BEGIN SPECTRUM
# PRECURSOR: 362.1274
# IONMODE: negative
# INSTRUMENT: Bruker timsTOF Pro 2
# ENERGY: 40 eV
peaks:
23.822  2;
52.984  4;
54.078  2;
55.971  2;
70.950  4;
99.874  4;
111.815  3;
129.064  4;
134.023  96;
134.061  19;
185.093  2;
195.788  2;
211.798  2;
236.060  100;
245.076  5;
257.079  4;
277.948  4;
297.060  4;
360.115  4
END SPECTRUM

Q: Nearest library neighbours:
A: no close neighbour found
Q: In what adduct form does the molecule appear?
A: [M-H]-
Q: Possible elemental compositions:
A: C11H21F4N5O2S (-1.5 ppm), C10H19FN9O3P (+3.9 ppm), C19H17N5O3 (+4.2 ppm), C16H21ClF3N3O (+5.9 ppm), C19H20ClF2N3 (+9.1 ppm); 86 CHNOPSFCl formulas within 10 ppm
Q: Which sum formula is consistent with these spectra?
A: C19H17N5O3
Q: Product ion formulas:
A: 134.061 C8H8NO-
Q: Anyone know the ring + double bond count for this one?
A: 14
Q: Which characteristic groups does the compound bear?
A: amide, aniline nitrogen, benzene ring, pyrimidine
Q: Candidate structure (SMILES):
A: NC(=O)COc1cccc(NC(=O)c2ccc(Nc3ncccn3)cc2)c1
